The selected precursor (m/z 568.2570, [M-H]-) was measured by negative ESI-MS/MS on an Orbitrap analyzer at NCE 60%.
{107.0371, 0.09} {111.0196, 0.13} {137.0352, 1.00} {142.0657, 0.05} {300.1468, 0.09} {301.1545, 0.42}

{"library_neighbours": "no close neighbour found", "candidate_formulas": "C32H35N5O5 (+0.8 ppm), C20H38F2N9O6P (-1.4 ppm), C28H42F2N3O3PS (-1.7 ppm), C18H37F5N9O4P (+2.9 ppm); 182 CHNOPSFCl formulas within 5 ppm", "formula": "C32H35N5O5", "fragments": "301.1545 C17H21N2O3-, 142.0657 C10H8N-, 137.0352 C6H5N2O2-", "name": "ML-18", "smiles": "COc1ccc(C2(CNC(=O)C(Cc3c[nH]c4ccccc34)NC(=O)Nc3ccc([N+](=O)[O-])cc3)CCCCC2)cc1"}
